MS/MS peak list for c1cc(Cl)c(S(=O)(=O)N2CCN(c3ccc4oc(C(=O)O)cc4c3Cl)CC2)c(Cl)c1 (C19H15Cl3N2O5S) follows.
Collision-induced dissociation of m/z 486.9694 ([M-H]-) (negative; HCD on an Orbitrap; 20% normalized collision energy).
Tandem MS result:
174.9621	143	C6H4ClO2S-
299.0250	21
442.9773	999
486.9659	23
